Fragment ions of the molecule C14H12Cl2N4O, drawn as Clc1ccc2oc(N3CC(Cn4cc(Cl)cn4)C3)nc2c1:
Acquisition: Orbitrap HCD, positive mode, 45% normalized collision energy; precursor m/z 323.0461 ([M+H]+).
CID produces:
**intense [>30%]** 155.0369 [C7H8ClN2+],181.0163 [C8H6ClN2O+],221.0476 [C11H10ClN2O+]
**moderate [5-30%]** 115.0057 [C4H4ClN2+],323.0459 [C14H13Cl2N4O+]
**faint [<5%]** 81.0572,92.0494 [C6H6N+],109.0395,119.0603 [C7H7N2+],120.0681 [C7H8N2+],128.0260 [C6H7ClN+],186.0787
